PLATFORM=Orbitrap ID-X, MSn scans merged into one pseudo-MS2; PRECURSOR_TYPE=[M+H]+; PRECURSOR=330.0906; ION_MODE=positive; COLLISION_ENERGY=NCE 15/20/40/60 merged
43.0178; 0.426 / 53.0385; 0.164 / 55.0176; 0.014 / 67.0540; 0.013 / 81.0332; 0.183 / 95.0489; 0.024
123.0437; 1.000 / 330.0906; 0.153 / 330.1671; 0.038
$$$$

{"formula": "C16H15N3O3S", "smiles": "c1(C(=O)N2CC(c3nc(-c4ccsc4)no3)C2)cc(C)oc1C"}
